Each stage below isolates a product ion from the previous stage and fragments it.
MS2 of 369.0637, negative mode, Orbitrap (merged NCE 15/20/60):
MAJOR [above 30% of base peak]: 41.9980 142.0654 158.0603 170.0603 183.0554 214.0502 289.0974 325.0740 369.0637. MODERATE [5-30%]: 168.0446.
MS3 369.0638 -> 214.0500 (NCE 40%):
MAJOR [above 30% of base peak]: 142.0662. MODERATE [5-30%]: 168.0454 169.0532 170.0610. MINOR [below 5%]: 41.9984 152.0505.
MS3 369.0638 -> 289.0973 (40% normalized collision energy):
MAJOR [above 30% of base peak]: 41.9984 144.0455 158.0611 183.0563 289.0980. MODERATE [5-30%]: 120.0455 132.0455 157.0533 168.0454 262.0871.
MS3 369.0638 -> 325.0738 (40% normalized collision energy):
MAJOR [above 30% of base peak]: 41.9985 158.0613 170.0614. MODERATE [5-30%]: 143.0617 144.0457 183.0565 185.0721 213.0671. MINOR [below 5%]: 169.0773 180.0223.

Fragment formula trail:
C19H14ClN2O4- -(C7H6ClNO)-> C12H8NO3-
C19H14ClN2O4- -(CHClO2)-> C18H13N2O2-
C19H14ClN2O4- -(CO2)-> C18H14ClN2O2-
Precursor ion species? [M-H]-. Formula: C19H15ClN2O4. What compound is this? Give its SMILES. O=C(NC(Cc1cc(=O)[nH]c2ccccc12)C(=O)O)c1ccccc1Cl.
